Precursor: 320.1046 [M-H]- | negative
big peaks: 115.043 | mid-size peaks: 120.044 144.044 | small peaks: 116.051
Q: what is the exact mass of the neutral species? 321.1113. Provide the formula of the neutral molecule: C18H15N3O3. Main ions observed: 144.044 C9H6NO-; 120.044 C7H6NO-; 115.043 C8H5N-. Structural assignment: NC(=O)c1ccc(CNC(=O)c2ccc(-c3cnco3)cc2)cc1. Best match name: N-[(4-carbamoylphenyl)methyl]-4-(1,3-oxazol-5-yl)benzamide. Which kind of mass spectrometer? Bruker timsTOF Pro 2. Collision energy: 60 eV. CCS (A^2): 185.1.
